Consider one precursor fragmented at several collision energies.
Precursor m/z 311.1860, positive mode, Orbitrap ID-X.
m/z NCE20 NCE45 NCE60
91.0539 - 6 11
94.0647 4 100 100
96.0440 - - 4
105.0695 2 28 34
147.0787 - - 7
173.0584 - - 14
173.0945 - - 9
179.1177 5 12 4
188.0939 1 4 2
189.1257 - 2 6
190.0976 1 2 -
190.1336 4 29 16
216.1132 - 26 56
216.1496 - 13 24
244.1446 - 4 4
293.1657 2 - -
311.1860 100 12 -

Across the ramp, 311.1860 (C18H23N4O+) is the base peak at the low end and 94.0647 (C6H8N+) at the high end.
Precursor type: [M+H]+
Major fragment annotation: 216.1496 C13H18N3+; 216.1132 C12H14N3O+; 190.1336 C11H16N3+; 173.0584 C9H7N3O+; 94.0647 C6H8N+
Anyone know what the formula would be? C18H22N4O
Putative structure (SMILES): c1ccn(C(C)C(=O)Nc2ccc3nc(CC(C)C)[nH]c3c2)c1
